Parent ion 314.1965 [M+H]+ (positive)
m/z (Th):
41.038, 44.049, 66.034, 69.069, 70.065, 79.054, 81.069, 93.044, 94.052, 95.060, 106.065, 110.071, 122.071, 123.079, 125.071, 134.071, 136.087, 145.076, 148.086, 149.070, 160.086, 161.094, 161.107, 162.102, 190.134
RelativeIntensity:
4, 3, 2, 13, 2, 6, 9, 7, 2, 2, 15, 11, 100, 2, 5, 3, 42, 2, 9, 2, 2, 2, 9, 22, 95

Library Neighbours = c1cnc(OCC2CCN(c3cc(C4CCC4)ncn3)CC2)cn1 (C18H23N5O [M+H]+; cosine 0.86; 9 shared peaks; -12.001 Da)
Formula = C17H23N5O
Smiles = Cc1cc(N2CCC(COc3ncnc(C)c3C)CC2)ncn1
Instrument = Orbitrap ID-X
Collision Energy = 60% (normalized)
